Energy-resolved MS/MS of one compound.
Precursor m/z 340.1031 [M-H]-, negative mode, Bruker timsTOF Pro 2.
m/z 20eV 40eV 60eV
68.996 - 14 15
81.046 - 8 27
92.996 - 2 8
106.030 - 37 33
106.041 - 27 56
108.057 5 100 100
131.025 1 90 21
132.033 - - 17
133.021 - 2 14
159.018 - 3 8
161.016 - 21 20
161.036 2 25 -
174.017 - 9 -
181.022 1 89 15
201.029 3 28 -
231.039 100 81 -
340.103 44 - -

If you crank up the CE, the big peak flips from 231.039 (C9H6F3N2O2-) to 108.057 (C5H6N3-).
1. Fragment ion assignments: 231.039 C9H6F3N2O2-; 201.029 C8H4F3N2O-; 181.022 C8H3F2N2O-; 161.036 C8H5N2O2-; 131.025 C7H3N2O-; 108.057 C5H6N3-; 106.041 C5H4N3-; 106.030 C6H4NO-
2. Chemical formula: C14H14F3N5O2
3. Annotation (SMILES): O=C(Cn1nc(C(F)(F)F)c2c1CCOC2)N1CCn2nccc21
